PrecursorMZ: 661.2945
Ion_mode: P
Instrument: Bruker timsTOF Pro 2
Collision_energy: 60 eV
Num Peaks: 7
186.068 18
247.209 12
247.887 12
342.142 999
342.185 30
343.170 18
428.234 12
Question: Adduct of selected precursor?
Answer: [2M+Na]+
Question: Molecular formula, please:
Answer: C16H21N3O4
Question: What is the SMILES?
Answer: CC1(C)Cc2cccc(OCCNC(=O)C3CNC(=O)N3)c2O1
